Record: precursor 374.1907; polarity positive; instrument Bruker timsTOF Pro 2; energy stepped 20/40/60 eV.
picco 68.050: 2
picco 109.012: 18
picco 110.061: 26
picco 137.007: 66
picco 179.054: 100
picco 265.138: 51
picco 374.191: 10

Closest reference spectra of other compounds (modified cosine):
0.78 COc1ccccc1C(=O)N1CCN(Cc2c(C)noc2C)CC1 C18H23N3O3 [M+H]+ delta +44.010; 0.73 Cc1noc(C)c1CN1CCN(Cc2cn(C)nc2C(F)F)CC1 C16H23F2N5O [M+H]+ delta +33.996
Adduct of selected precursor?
[M+H]+
Give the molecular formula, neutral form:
C20H27N3O2S
What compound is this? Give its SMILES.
Cc1noc(C)c1CN1CCN(C(=O)c2ccc(SC(C)C)cc2)CC1
Name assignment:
1-[(3,5-dimethyl-1,2-oxazol-4-yl)methyl]-4-[4-(propan-2-ylsulfanyl)benzoyl]piperazine
